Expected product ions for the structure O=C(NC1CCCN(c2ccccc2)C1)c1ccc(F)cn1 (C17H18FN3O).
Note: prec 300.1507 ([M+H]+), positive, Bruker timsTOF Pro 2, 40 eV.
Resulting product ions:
strong (>30%): 132.0817 158.0975 160.1132
medium (5-30%): 96.0253 [C5H3FN+] 104.0504 106.0662 118.0659 130.0660
